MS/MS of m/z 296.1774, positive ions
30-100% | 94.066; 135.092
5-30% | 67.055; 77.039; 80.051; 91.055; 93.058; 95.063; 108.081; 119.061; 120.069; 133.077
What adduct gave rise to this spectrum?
[M+H]+
Formula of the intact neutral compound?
C15H22FN3O2
Which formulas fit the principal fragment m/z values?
135.092 C8H11N2+; 120.069 C7H8N2+; 108.081 C7H10N+; 94.066 C6H8N+; 93.058 C6H7N+
Calculate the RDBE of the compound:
6
In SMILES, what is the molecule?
Cn1cc2c(n1)CCCC2NC(=O)C1(CF)CCOCC1
Name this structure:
4-(fluoromethyl)-N-(2-methyl-4,5,6,7-tetrahydro-2H-indazol-4-yl)oxane-4-carboxamide
MS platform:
Bruker timsTOF Pro 2
Energy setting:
60 eV
Collision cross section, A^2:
171.8
